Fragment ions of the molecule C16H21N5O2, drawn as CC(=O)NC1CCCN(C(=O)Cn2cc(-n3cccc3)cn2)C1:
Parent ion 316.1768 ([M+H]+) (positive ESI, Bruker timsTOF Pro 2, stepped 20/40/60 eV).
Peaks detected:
84.081:47[C5H10N+] 92.050:26[C6H6N+] 96.081:9[C6H10N+] 117.058:4 119.061:36[C7H7N2+] 126.092:7[C7H12NO+] 143.118:11[C7H15N2O+] 146.072:76[C8H8N3+] 203.092:6[C10H11N4O+] 257.140:24[C14H17N4O+] 274.167:62[C14H20N5O+] 316.177:100[C16H22N5O2+]
CCS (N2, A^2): 176.5
